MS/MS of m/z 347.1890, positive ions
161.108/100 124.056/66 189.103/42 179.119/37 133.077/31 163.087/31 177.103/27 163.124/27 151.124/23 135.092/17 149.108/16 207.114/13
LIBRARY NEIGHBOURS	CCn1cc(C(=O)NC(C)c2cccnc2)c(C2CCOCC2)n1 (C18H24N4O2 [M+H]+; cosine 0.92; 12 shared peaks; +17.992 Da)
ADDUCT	[M+H]+
CANDIDATE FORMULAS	C20H27ClN2O (+1.5 ppm), C18H23FN4O2 (+3.5 ppm), C19H32Cl2O (-3.7 ppm), C18H31FOS2 (+4.9 ppm), C13H21F3N8 (-6.9 ppm); 42 CHNOPSFCl formulas within 10 ppm
FORMULA	C18H23FN4O2
SMILES	CCn1cc(C(=O)NC(C)c2cncc(F)c2)c(C2CCOCC2)n1
INSTRUMENT	Bruker timsTOF Pro 2
COLLISION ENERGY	40 eV
CCS	178.9
